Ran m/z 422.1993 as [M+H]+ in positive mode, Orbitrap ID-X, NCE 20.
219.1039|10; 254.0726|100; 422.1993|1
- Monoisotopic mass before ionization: 421.1921
- Which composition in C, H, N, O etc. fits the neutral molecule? C25H28ClN3O
- Fragmentation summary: 254.0726 C16H13ClN+; 219.1039 C16H13N+
- What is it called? 1-({1-[(3-CHLOROPHENYL)METHYL]-1H-INDOL-2-YL}METHYL)-N-CYCLOPROPYLPIPERIDINE-4-CARBOXAMIDE
- Structure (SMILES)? c1c(CN2CCC(C(=O)NC3CC3)CC2)n(Cc2cccc(Cl)c2)c2ccccc12
